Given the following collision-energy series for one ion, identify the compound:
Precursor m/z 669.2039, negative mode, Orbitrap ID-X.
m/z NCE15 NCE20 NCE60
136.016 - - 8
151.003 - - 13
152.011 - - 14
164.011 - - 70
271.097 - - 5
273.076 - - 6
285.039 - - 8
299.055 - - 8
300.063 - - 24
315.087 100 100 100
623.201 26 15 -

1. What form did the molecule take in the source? [M+HCOO]-
2. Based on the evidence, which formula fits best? C29H36O15
3. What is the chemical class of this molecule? Phenylpropanoids and polyketides > Flavonoids
4. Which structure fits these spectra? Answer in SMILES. COc1ccc(C2CC(=O)c3c(O)cc(OC4OC(COC5OC(C)C(O)C(O)C5O)C(O)C(O)C4O)cc3O2)cc1OC
5. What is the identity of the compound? Methyl hesperidin
